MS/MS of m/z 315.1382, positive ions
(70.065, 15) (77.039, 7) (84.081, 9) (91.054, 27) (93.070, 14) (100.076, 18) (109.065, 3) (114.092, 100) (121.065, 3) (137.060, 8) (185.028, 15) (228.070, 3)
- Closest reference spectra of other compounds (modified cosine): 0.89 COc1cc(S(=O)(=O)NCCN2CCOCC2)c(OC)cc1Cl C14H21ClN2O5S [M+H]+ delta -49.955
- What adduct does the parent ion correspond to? [M+H]+
- Monoisotopic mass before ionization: 314.1300
- Candidate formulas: C14H22N2O4S (+2.9 ppm), C16H20F2O4 (-6.5 ppm), C15H23FN2S2 (+7.2 ppm), C18H14N6 (+9.3 ppm); 48 CHNOPSFCl formulas within 10 ppm
- From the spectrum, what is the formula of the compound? C14H22N2O4S
- Label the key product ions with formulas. 114.092 C6H12NO+, 100.076 C5H10NO+, 91.054 C7H7+
- Interpret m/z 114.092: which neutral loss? C8H11NO3S
- Connectivity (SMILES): COc1ccc(C)cc1S(=O)(=O)NCCN1CCOCC1
- Instrument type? Bruker timsTOF Pro 2
- CE: 40 eV
- Collision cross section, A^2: 170.1
